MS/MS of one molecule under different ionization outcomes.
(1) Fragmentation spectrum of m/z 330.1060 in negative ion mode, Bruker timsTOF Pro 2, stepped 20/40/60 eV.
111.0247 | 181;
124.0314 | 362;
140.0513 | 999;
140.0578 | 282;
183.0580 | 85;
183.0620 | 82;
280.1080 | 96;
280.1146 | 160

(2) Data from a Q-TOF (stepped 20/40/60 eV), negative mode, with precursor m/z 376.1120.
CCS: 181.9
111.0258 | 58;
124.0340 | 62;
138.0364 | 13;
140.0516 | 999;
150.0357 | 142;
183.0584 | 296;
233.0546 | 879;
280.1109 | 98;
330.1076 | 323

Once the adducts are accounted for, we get 331.1133 from 330.1060 as [M-H]-; 331.1138 from 376.1120 as [M+HCOO]-.
- Which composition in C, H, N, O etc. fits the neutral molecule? C14H16F3N3O3
- Can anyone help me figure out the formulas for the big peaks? from the [M+HCOO]- precursor, 330.1076 C14H15F3N3O3-, 233.0546 C9H8F3N2O2-, 150.0357 C8H5FNO-, 140.0516 C7H7FNO-
- Any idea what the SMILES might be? CN1CC(NC(=O)NCc2cc(F)ccc2OC(F)F)CC1=O
